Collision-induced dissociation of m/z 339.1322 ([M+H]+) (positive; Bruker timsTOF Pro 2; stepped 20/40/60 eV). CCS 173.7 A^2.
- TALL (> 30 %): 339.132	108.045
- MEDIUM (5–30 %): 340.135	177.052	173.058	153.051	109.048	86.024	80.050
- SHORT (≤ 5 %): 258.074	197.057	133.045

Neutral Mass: 338.1242
Precursor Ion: C17H18F3N2O2+
Formula: C17H17F3N2O2
Smiles: Cc1[nH]ccc1C(=O)N1CC(O)CC1c1cccc(C(F)(F)F)c1
